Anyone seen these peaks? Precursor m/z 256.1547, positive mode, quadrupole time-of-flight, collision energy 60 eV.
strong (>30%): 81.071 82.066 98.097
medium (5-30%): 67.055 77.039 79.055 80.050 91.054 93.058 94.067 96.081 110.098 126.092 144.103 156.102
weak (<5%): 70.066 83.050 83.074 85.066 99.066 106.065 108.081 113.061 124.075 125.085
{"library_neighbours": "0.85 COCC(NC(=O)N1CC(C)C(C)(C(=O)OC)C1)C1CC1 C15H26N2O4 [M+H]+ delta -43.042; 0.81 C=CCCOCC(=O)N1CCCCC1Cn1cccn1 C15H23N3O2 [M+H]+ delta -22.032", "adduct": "[M+H]+", "neutral_mass": "255.1471", "formula": "C13H21NO4", "fragments": "110.098 C7H12N+; 98.097 C6H12N+; 96.081 C6H10N+; 82.066 C5H8N+; 81.071 C6H9+; 80.050 C5H6N+; 79.055 C6H7+; 77.039 C6H5+", "rdbe": "4", "name": "4-methyl-1-(oxane-3-carbonyl)piperidine-4-carboxylic acid", "smiles": "CC1(C(=O)O)CCN(C(=O)C2CCCOC2)CC1"}
